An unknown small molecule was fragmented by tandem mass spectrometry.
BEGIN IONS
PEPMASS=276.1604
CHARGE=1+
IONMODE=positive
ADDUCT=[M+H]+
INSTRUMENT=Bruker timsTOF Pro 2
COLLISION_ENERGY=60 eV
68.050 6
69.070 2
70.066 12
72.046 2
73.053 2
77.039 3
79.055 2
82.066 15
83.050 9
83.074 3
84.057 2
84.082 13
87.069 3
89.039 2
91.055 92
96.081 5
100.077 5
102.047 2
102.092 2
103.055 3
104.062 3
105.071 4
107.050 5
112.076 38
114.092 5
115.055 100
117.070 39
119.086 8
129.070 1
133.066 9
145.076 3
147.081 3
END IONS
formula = C16H21NO3
smiles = O=C(COc1ccc2c(c1)CCC2)N1CCCC1CO
name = 2-(2,3-dihydro-1H-inden-5-yloxy)-1-[(2R)-2-(hydroxymethyl)pyrrolidin-1-yl]ethan-1-one
